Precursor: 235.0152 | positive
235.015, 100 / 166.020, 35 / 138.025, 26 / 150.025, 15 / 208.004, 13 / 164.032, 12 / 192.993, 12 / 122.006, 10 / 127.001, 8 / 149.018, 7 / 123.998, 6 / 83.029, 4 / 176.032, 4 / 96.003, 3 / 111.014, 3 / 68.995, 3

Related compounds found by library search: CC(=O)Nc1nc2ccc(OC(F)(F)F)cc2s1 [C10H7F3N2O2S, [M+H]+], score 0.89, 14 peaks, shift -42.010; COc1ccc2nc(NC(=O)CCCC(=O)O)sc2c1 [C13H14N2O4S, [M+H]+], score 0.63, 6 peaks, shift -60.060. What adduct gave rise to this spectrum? [M+H]+. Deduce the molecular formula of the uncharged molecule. C8H5F3N2OS. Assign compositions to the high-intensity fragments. 166.020 C7H6N2OS+, 150.025 C7H6N2S+, 138.025 C6H6N2S+, 122.006 C6H4NS+. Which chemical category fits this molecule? Organoheterocyclic compounds / Benzothiazoles. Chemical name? riluzole. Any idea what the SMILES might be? Nc1nc2ccc(OC(F)(F)F)cc2s1. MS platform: Orbitrap ID-X. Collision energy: stepped or merged NCE 20/60.
